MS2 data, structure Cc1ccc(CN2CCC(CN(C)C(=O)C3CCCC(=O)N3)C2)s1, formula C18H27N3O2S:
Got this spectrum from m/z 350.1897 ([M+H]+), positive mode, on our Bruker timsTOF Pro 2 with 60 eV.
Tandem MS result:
mz,intensity,formula
67.055,3,C5H7+
77.039,11,C6H5+
78.047,8,C6H6+
84.082,2,C5H10N+
98.061,5,C5H8NO+
111.027,100,C6H7S+
CCS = 179.8
